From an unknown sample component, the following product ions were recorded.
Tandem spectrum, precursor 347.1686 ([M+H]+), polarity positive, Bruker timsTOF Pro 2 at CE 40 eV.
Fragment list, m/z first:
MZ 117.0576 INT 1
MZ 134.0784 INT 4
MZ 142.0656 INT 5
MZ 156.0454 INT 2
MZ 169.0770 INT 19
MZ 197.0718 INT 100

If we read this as [M+H]+, the neutral should be 347.1686 - 1.0073 = 346.1613 Da.
Elemental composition C18H20F2N4O (+2.3 ppm, RDBE 10), picked from 56 formulas within 10 ppm.
Taking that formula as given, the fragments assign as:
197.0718 C12H9N2O+, loss of C6H12F2N2
134.0784 C6H10F2N+, loss of C12H11N3O
Substructure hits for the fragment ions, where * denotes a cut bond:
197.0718 *C(=O)c1cnc(-c2ccccc2)nc1C
134.0784 *C1CCN(CC(F)F)C1
Formula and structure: C18H20F2N4O; Cc1nc(-c2ccccc2)ncc1C(=O)NC1CCN(CC(F)F)C1
